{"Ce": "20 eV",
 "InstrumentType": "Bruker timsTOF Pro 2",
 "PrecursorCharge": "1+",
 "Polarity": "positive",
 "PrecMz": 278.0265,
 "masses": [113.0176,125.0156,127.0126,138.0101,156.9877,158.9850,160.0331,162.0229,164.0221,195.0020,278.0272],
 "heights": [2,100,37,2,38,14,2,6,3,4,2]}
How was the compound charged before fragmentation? [M+H]+. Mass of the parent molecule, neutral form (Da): 277.0189. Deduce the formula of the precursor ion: C11H9ClN5S+. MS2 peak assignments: 156.9877 C7H6ClS+; 125.0156 C7H6Cl+. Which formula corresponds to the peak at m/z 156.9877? C7H6ClS+. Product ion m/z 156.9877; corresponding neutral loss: C4H3N5. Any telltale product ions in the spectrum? 125.0156 = chlorobenzyl. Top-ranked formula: C11H8ClN5S. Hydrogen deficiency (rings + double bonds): 10. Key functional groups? thioether, benzene ring, aryl chloride. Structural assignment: Clc1ccc(CSc2ccc3nnnn3n2)cc1.
